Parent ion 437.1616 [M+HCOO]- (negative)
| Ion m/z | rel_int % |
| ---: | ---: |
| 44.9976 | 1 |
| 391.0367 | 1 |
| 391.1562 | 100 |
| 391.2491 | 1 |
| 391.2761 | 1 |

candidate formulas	C25H20N4O (-0.8 ppm), C10H30ClN8O2PS (-1.2 ppm), C14H31ClF2N4S2 (-3.3 ppm), C16H29ClN4O3S (-3.8 ppm); 58 CHNOPSFCl formulas within 5 ppm
formula	C25H20N4O
fragments	391.1562 C25H19N4O-
class	Quinolines and derivatives / Quinoline carboxamides
groups	amide, benzene ring, pyridine, indole
smiles	c12ccccc1nc(-c1cccnc1)cc2C(=O)NCCc1c[nH]c2ccccc12
instrument	Orbitrap ID-X
collision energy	15% (normalized)
